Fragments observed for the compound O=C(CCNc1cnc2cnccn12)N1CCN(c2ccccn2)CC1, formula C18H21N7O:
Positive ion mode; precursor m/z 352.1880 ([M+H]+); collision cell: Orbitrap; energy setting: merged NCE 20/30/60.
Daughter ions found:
# large, above 30% of base peak
108.055; 121.076 [C7H9N2+]; 147.066 [C7H7N4+]; 245.139 [C13H17N4O+]; 352.188 [C18H22N7O+]
# medium, 5-30%
84.044 [C4H6NO+]; 147.091 [C9H11N2+]; 164.118 [C9H14N3+]; 189.077 [C9H9N4O+]; 189.138; 218.129 [C12H16N3O+]
# small, below 5%
97.039 [C4H5N2O+]
